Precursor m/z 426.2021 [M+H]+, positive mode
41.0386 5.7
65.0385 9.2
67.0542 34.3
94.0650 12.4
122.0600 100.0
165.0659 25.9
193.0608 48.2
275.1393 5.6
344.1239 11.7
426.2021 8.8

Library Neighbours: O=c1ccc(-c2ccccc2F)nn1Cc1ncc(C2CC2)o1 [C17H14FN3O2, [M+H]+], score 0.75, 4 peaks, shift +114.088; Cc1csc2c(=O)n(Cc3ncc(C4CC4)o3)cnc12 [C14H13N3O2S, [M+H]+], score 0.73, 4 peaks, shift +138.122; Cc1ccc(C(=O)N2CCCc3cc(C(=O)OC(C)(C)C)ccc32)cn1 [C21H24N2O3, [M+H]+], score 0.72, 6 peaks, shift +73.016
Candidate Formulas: C12H31F3N7O2PS (-0.3 ppm), C23H27N3O5 (-0.6 ppm), C14H29FN7O5P (-0.8 ppm), C16H30ClF2N7S (+1.9 ppm), C12H29F2N5O9 (+3.5 ppm); 60 CHNOPSFCl formulas within 5 ppm
Formula: C23H27N3O5
Precursor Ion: C23H28N3O5+
Fragments: 193.0608 C9H9N2O3+, 165.0659 C8H9N2O2+, 122.0600 C7H8NO+, 94.0650 C6H8N+, 67.0542 C5H7+
Smiles: O=C(Cn1c2c(c(=O)n(C3CCCCC3)c1=O)CCC2)Nc1ccc2c(c1)OCCO2
Instrument: Orbitrap ID-X, MSn scans merged into one pseudo-MS2
Collision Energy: stepped or merged NCE 20/30/40/60
